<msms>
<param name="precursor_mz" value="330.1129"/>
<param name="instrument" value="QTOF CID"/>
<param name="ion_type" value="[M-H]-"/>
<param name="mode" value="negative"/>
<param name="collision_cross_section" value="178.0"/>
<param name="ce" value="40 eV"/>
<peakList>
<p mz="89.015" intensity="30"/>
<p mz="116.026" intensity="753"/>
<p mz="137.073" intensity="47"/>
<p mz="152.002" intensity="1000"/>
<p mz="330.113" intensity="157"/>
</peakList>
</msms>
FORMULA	C16H18ClN5O
PRECURSOR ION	C16H17ClN5O-
SMILES	CCn1cc(C2OCCC2CNc2ncc(C#N)cc2Cl)cn1
